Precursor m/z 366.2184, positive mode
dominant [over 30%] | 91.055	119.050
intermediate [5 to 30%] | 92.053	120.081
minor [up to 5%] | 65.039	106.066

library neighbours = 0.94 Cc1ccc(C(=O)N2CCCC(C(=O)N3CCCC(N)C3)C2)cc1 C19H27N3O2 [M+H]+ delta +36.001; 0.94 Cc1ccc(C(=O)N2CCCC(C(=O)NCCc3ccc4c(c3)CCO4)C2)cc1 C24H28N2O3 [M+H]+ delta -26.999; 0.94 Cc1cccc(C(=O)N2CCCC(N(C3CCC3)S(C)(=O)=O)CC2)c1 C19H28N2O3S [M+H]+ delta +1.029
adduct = [M+H]+
neutral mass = 365.2103
formula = C22H27N3O2
fragments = 120.081 C8H10N+, 119.050 C8H7O+, 91.055 C7H7+
smiles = Cc1ccc(C(=O)N2CCC(NC(=O)C(C)(C)c3cccnc3)CC2)cc1
instrument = Bruker timsTOF Pro 2
collision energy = 60 eV
ccs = 186.7
